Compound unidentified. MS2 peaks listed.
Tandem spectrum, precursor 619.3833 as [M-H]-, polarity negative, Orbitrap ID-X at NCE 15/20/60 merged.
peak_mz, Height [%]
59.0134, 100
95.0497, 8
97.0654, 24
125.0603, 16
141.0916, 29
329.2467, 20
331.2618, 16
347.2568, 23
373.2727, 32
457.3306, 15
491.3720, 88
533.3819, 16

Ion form [M-H]-; neutral M computed as 619.3833 + 1.0073 = 620.3906.
Mass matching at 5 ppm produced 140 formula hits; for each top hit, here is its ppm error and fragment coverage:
C32H56N6O2S2 -0.1 ppm, 100%
C34H59F3O2S2 -0.5 ppm, 100%
C28H53FN6O8 -0.5 ppm, 100%
C32H48N10O3 -0.8 ppm, 100%
C35H56O9 -3.0 ppm, 100%
Fragment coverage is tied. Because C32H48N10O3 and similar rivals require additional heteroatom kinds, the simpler C35H56O9 is chosen (-3.0 ppm; RDBE 8).
Fragment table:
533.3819 C32H53O6-, loss of a malonyl unit (C3H2O3)
491.3720 C30H51O5-, loss of C5H4O4
373.2727 C24H37O3-, loss of C11H18O6
347.2568 C22H35O3-, loss of C13H20O6
331.2618 C22H35O2-, loss of C13H20O7
329.2467 C22H33O2-, loss of C13H22O7
141.0916 C8H13O2-, loss of C27H42O7
97.0654 C6H9O-, loss of C29H46O8
59.0134 C2H3O2-, loss of C33H52O7; acetate or sugar cross-ring ion
Biosynthetic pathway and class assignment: Terpenoids > Triterpenoids
Note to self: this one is C=C(C)C(O)CCC(C)(O)C1(O)CCC2(C)C1C(OC(C)=O)CC1C3(C)CCC(OC(=O)CC(=O)O)C(C)(C)C3CCC12C, C35H56O9.
The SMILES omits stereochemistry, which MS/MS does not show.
